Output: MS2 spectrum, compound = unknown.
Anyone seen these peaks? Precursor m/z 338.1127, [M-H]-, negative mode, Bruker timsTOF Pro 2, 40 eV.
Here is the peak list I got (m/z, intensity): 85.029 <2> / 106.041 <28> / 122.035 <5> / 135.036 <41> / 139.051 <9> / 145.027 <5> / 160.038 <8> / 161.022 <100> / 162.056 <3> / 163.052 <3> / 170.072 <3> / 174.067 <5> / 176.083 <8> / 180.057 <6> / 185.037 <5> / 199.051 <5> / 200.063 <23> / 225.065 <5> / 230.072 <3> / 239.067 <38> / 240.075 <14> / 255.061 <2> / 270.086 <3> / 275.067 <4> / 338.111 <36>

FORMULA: C16H16F3N3O2
SMILES: FC(F)(F)c1ccccc1-n1nc(C)cc1NC(=O)C1CCOC1
